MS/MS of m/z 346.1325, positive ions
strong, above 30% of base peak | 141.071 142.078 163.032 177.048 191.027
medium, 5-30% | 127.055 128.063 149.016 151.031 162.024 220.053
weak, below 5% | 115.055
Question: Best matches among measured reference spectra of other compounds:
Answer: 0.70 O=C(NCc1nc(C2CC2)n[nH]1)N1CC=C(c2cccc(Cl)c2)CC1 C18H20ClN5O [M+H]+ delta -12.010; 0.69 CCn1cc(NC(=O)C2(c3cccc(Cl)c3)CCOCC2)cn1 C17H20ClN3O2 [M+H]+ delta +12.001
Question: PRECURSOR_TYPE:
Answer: [M+H]+
Question: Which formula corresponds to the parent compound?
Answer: C18H20ClN3O2
Question: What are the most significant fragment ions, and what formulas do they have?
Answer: 191.027 C11H8ClO+; 177.048 C11H10Cl+; 163.032 C10H8Cl+; 162.024 C10H7Cl+; 151.031 C9H8Cl+; 142.078 C11H10+; 141.071 C11H9+; 128.063 C10H8+
Question: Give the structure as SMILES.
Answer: CCc1onc(C)c1NC(=O)N1CC=C(c2cccc(Cl)c2)CC1
Question: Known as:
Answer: 4-(3-chlorophenyl)-N-(5-ethyl-3-methyl-1,2-oxazol-4-yl)-1,2,3,6-tetrahydropyridine-1-carboxamide
Question: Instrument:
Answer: Bruker timsTOF Pro 2
Question: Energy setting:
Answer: 40 eV
Question: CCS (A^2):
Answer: 190.9
